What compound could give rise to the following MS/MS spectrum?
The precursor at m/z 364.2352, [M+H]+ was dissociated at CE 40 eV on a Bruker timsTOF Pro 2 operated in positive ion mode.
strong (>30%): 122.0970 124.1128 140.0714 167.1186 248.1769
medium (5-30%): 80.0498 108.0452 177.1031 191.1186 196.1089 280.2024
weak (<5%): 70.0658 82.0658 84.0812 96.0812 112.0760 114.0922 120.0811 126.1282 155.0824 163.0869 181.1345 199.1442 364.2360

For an [M+H]+ ion, the uncharged species has mass 364.2352 - 1.0073 = 363.2279 Da.
Candidate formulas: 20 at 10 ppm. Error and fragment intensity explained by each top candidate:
C18H29N5O3 +2.4 ppm, 100%
C12H30N9O2P +5.3 ppm, 94%
C23H29N3O -8.6 ppm, 80%
The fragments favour C18H29N5O3 (+2.4 ppm; RDBE 7).
Fragment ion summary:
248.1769 C14H22N3O+, loss of C4H8N2O2
196.1089 C9H14N3O2+, loss of C9H16N2O
191.1186 C11H15N2O+, loss of C7H15N3O2
167.1186 C9H15N2O+, loss of C9H15N3O2
140.0714 C7H10NO2+, loss of C11H20N4O
124.1128 C8H14N+, loss of C10H16N4O3
122.0970 C8H12N+, loss of C10H18N4O3
Portions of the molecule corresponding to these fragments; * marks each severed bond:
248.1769 *C1CC(*)N(CC(=O)NC2CCN(C3CC3)CC2)C1
196.1089 *CN1CC(OC)CC1c1nc(C)no1
167.1186 *C(=O)NC1CCN(C2CC2)CC1
140.0714 *C(=O)CN1CC(OC)CC1*
Formula C18H29N5O3 - structure COC1CC(c2nc(C)no2)N(CC(=O)NC2CCN(C3CC3)CC2)C1.
